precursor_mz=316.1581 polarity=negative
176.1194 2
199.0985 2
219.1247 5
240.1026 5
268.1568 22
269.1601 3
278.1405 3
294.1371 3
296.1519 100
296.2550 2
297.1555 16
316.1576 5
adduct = [M-H]-
neutral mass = 317.1652
formula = C16H20FN5O
smiles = CC(C)c1nc(C2CCCCN2C(=O)c2ccncc2F)n[nH]1
instrument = Bruker timsTOF Pro 2
collision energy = 20 eV
ccs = 175.2
